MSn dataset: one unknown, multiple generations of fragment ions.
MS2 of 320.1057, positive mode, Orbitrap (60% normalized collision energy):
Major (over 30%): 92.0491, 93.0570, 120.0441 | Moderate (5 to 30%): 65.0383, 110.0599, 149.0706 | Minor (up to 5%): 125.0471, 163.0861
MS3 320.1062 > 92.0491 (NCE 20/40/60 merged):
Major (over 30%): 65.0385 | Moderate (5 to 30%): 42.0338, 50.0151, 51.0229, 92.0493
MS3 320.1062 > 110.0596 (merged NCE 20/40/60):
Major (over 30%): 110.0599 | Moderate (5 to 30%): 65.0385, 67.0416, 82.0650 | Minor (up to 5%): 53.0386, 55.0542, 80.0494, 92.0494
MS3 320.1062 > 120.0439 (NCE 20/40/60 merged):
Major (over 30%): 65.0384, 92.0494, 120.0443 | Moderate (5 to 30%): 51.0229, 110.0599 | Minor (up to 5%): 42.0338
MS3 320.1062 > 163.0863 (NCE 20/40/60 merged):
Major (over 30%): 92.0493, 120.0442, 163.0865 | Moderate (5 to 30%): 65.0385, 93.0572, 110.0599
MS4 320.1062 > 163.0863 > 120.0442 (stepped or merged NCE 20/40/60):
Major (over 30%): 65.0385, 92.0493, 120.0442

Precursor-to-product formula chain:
C15H18N3O3S+ -(C9H12N2O3S)-> C6H6N+
C15H18N3O3S+ -(C8H12N2O2S)-> C7H6NO+
C15H18N3O3S+ -(C6H7NO2S)-> C9H11N2O+ -(C2H5N)-> C7H6NO+
Adduct: [M+H]+
Formula: C15H17N3O3S
Smiles: N(CCNS(=O)(=O)c1ccccc1)C(=O)c1ccc(C)nc1
Name: N-(2-Benzenesulfonylamino-ethyl)-6-methyl-nicotinamide
